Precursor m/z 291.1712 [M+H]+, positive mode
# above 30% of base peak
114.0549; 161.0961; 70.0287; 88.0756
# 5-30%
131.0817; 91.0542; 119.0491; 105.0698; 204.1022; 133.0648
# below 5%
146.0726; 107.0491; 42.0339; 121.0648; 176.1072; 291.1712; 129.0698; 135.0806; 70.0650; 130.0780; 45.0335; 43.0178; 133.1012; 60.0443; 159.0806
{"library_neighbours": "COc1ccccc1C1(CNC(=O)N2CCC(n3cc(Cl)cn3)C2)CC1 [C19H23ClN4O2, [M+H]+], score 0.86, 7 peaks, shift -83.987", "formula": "C16H22N2O3", "fragments": "161.0961 C11H13O+, 131.0817 C5H11N2O2+, 114.0549 C5H8NO2+, 88.0756 C4H10NO+, 70.0287 C3H4NO+", "groups": "methoxy; urea; benzene ring; morpholine", "smiles": "COc1ccccc1C1(CNC(=O)N2CCOCC2)CC1", "instrument": "Orbitrap ID-X", "collision_energy": "30% (normalized)"}
